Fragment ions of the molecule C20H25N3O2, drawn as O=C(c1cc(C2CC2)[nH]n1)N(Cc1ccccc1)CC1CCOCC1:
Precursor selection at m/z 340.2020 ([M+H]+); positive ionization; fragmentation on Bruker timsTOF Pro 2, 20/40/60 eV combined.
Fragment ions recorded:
91.0554:999 135.0562:88 199.1237:40 225.1036:65 248.1403:107 340.2025:531
Ion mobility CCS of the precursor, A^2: 187.5
